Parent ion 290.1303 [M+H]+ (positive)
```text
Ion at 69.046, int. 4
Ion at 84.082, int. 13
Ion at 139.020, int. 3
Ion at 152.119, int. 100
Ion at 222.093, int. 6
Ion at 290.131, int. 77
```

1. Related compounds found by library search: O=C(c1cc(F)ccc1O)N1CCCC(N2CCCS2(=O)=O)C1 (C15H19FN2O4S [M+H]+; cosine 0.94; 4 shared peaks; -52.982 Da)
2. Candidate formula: C15H16FN3O2
3. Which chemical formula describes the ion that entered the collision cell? C15H17FN3O2+
4. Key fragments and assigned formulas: 222.093 C12H13FNO2+; 84.082 C5H10N+; 69.046 C3H5N2+
5. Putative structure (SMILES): O=C(c1ccc(F)cc1O)N1CCC(n2ccnc2)CC1
6. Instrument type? Bruker timsTOF Pro 2
7. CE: 20 eV
8. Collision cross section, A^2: 164.5
